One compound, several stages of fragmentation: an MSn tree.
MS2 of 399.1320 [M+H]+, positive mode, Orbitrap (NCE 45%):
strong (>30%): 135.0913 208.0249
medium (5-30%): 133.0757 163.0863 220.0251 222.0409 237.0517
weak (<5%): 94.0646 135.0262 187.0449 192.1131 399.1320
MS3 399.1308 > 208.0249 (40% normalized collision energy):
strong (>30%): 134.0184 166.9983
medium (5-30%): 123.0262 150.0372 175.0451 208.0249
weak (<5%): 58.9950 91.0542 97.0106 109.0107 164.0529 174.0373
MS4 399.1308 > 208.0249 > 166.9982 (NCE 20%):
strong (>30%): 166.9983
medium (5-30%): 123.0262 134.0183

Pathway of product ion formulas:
C20H23N4OS2+ -(C10H13N3O)-> C10H10NS2+ -(C2H3N)-> C8H7S2+
FORMULA: C20H22N4OS2
SMILES: Cc1nc(-c2cc3c(s2)CCN(C(=O)C2CCc4cnn(C)c4C2)C3)cs1
